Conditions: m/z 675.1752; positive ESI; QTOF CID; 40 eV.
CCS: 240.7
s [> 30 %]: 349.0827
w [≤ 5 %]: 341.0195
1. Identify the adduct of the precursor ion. [2M+Na]+
2. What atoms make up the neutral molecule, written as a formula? C15H11FN6O2
3. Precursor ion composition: C30H22F2N12NaO4+
4. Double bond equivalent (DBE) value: 13
